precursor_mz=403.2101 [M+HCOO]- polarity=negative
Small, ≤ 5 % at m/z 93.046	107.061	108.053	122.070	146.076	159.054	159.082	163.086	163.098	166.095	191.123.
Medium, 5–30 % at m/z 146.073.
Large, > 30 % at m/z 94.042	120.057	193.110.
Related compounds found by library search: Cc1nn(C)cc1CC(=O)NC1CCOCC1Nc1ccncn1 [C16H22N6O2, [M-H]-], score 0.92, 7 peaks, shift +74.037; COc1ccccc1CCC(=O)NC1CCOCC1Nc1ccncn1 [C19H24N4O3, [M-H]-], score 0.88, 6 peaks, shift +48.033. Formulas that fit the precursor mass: C10H28ClFN10O (-0.3 ppm), C18H26N6O2 (+0.5 ppm), C16H31N4O3P (-4.1 ppm), C20H32F2OS (-6.4 ppm), C14H32ClFN4O3 (-7.8 ppm); 40 CHNOPSFCl formulas within 10 ppm. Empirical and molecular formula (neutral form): C18H26N6O2. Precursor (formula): C19H27N6O4-. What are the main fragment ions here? 193.110 C9H13N4O-, 120.057 C6H6N3-, 94.042 C4H4N3-. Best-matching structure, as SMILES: Cc1nn(C)c(C)c1CCC(=O)NC1CCOCC1Nc1ccncn1. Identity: N-[(3S,4S)-3-[(pyrimidin-4-yl)amino]oxan-4-yl]-3-(1,3,5-trimethyl-1H-pyrazol-4-yl)propanamide. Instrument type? Bruker timsTOF Pro 2. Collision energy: 60 eV. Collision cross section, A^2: 194.6.
